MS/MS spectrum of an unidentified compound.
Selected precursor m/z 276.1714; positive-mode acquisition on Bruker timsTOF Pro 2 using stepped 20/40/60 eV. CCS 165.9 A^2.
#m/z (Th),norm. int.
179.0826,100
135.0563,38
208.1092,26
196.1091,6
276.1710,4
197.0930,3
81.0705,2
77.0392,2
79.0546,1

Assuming [M+H]+, subtracting the adduct gives 276.1714 - 1.0073 = 275.1641 Da for the neutral.
Formula: C15H21N3O2, +2.7 ppm, RDBE 7 (one of 9 candidates at 10 ppm).
Consistent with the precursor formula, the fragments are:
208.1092 C10H14N3O2+, loss of isoprene (C5H8)
196.1091 C9H14N3O2+, loss of C6H8
179.0826 C9H11N2O2+, loss of C6H11N
135.0563 C7H7N2O+, loss of C8H15NO
Structural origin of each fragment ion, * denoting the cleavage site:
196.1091 *N(*)C(=O)c1n[nH]c2c1CC(C)OC2C
179.0826 *C(=O)c1n[nH]c2c1CC(C)OC2C
So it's CC1=CCN(C(=O)c2n[nH]c3c2CC(C)OC3C)CC1, which fits C15H21N3O2.
